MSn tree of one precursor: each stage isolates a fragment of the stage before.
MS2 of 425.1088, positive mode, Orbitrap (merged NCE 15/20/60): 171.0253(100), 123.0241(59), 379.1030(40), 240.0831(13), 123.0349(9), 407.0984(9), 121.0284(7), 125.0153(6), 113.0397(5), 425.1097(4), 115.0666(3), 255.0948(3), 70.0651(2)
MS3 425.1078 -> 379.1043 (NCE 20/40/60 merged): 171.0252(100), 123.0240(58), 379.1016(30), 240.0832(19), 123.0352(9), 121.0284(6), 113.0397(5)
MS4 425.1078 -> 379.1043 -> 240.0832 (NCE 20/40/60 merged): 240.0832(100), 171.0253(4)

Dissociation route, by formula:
C20H20ClF2N2O4+ -(CH2O2)-> C19H18ClF2N2O2+ -(C7H6ClN)-> C12H12F2NO2+
{"adduct": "[M+H]+", "formula": "C20H19ClF2N2O4", "smiles": "O=C(c1ccccc1OC(F)F)N1CCN(C(=O)C(O)c2ccccc2Cl)CC1"}
